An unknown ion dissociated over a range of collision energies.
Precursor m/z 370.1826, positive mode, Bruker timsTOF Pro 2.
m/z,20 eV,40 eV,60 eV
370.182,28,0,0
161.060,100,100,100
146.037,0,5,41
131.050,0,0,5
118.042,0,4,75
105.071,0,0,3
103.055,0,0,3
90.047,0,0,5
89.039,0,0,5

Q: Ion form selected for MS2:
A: [M+H]+
Q: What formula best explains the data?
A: C22H24FNO3
Q: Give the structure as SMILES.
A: COc1ccc2oc(CN3CCC(CO)(Cc4ccc(F)cc4)C3)cc2c1
